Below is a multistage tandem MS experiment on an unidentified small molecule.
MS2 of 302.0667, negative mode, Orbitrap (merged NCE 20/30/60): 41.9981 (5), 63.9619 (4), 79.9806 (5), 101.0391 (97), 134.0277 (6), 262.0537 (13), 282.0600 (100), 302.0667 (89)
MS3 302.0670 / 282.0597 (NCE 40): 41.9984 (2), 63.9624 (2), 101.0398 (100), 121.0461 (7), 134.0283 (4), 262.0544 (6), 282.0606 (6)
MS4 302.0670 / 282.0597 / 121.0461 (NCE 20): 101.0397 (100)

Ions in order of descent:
C13H14F2NO3S-, minus FH gives C13H13FNO3S-, minus C5H7NO3S gives C8H6F-
{"adduct": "[M-H]-", "formula": "C13H15F2NO3S", "smiles": "CC1(S(=O)(=O)NC(=O)C(F)(F)Cc2ccccc2)CC1"}
